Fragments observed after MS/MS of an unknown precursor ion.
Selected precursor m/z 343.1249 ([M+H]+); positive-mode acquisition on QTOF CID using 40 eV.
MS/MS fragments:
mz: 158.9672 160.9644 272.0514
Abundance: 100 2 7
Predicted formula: C16H23ClN2O2S. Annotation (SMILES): Cc1csc(C(=O)N2CCC(C3CC(N)CCO3)CC2)c1Cl. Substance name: 2-[1-(3-chloro-4-methylthiophene-2-carbonyl)piperidin-4-yl]oxan-4-amine.
